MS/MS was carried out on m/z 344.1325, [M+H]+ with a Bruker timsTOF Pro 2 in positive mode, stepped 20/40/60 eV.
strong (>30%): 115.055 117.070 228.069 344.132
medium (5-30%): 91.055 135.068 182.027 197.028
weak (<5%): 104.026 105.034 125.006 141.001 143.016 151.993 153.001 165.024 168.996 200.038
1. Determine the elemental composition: C19H21NO3S
2. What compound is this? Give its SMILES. CCS(=O)(=O)c1cccc(C(=O)N(C)C2Cc3ccccc3C2)c1
